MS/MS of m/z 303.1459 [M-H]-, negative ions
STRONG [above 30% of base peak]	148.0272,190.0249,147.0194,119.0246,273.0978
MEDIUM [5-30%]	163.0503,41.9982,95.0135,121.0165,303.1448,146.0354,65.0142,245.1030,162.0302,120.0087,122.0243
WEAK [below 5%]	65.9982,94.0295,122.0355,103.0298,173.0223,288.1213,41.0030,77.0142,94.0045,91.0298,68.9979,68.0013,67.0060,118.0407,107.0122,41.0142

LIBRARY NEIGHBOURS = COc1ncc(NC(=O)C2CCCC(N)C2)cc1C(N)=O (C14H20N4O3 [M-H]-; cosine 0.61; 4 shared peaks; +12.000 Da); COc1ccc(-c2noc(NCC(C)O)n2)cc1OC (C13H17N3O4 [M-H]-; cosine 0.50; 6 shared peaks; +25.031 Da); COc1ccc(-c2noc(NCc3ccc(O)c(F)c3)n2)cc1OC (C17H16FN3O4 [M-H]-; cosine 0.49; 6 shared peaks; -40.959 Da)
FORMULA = C15H20N4O3
FRAGMENTS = 288.1213 C14H16N4O3-, 273.0978 C13H13N4O3-, 245.1030 C12H13N4O2-, 119.0246 C6H3N2O-, 41.9982 CNO-
DIAGNOSTIC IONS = 41.9982 = cyanate
RDBE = 8
SMILES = COc1ccc(OC)c(Nc2nc(=O)c(C(C)(C)C)n[nH]2)c1
INSTRUMENT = Orbitrap ID-X, MSn scans merged into one pseudo-MS2
COLLISION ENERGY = NCE 20/40/45/60 merged
